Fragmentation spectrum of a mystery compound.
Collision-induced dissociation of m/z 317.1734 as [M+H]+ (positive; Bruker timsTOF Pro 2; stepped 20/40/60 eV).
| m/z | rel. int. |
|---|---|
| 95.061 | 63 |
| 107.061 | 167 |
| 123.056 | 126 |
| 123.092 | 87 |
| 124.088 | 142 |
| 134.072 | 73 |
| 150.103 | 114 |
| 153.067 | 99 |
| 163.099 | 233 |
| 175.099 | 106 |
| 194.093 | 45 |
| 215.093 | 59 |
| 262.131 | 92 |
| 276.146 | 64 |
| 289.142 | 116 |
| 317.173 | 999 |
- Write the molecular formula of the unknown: C15H20N6O2
- Structure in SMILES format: CCn1c(=O)c2c(nc(-n3nc(C)cc3C)n2CC)n(C)c1=O
- What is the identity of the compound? 8-(3,5-dimethyl-1H-pyrazol-1-yl)-1,7-diethyl-3-methyl-2,3,6,7-tetrahydro-1H-purine-2,6-dione
